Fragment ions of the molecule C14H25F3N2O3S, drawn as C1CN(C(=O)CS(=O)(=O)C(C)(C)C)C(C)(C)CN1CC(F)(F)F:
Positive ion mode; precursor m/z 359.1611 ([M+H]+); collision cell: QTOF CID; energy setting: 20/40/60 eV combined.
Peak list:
'85.0528': 21 [C4H7NO+]; '86.0606': 91 [C4H8NO+]; '126.0527': 2 [C4H7F3N+]; '150.0223': 41 [C4H8NO3S+]; '154.0843': 16 [C6H11F3N+]; '168.0636': 3; '180.0998': 17 [C8H13F3N+]; '197.1264': 75 [C8H16F3N2+]; '206.0851': 46 [C8H16NO3S+]; '239.1368': 9 [C10H18F3N2O+]; '359.1619': 100 [C14H26F3N2O3S+]
